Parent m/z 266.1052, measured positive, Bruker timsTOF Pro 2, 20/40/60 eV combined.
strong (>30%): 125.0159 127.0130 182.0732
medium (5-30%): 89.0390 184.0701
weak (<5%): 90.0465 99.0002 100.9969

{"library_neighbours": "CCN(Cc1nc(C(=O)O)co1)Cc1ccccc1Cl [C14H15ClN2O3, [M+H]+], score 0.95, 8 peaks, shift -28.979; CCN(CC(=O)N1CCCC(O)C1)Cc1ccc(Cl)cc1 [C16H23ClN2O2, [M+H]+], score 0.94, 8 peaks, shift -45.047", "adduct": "[M+H]+", "formula": "C13H16ClN3O", "rdbe": "7", "smiles": "CCN(Cc1nnc(C)o1)Cc1ccccc1Cl"}
